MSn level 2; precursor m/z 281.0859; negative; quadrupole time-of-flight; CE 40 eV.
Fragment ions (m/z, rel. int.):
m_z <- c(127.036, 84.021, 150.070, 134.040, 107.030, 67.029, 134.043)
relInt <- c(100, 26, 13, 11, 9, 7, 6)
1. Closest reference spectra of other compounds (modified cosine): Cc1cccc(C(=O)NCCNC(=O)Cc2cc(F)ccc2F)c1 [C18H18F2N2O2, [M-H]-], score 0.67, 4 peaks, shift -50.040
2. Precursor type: [M-H]-
3. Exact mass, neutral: 282.0928
4. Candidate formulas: C12H12F2N4O2 (+1.2 ppm), C6H14F4N4O4 (-6.9 ppm), C7H15FN6O3S (+7.6 ppm); 31 CHNOPSFCl formulas within 10 ppm
5. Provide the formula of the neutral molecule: C12H12F2N4O2
6. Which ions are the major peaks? 134.040 C8H5FN-, 127.036 C7H5F2-, 107.030 C7H4F-, 84.021 C2H2N3O-
7. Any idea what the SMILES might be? CC(Cc1c(F)cccc1F)NC(=O)c1nc(=O)[nH][nH]1
8. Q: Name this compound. N-[1-(2,6-difluorophenyl)propan-2-yl]-5-oxo-2,5-dihydro-1H-1,2,4-triazole-3-carboxamide
